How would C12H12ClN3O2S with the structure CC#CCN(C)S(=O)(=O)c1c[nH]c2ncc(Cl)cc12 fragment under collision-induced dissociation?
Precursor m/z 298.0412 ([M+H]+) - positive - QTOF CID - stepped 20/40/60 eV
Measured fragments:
82.066 413
90.034 133
117.045 391
125.003 210
152.014 999
169.017 516
216.984 167
298.042 967
Ion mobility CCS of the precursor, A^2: 167.1
